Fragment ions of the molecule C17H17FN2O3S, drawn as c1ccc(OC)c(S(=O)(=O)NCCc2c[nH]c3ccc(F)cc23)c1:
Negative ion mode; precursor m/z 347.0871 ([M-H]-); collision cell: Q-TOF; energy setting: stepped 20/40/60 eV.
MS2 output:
Product m/z,I(rel),annotation
186.023,1.000,C7H8NO3S-
347.089,0.394,C17H16FN2O3S-
323.012,0.129,
107.037,0.102,
290.048,0.027,
124.025,0.025,
Ion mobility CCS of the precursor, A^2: 190.5
